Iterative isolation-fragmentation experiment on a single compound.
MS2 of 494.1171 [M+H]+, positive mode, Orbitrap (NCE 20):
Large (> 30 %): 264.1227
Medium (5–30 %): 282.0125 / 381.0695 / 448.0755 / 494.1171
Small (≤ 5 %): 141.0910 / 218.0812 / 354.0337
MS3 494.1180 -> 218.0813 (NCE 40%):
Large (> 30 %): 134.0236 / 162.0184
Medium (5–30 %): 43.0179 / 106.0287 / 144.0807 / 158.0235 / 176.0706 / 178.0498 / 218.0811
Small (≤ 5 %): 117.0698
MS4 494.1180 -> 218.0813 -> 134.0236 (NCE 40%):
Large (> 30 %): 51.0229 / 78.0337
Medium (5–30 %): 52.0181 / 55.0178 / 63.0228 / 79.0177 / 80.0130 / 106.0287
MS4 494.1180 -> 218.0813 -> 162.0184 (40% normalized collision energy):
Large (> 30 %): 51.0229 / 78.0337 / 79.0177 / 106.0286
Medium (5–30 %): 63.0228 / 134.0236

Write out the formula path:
C23H29BrNO6+ -(C11H17BrO3)-> C12H12NO3+ -(C5H8O)-> C7H4NO2+
C23H29BrNO6+ -(C11H17BrO3)-> C12H12NO3+ -(C4H8)-> C8H4NO3+
State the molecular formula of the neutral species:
C23H28BrNO6
Molecular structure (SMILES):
CCOC(=O)C1=C(N)OC2=C(C(=O)CC(C)(C)C2)C1c1cc(Br)c(OC)c(OCC)c1
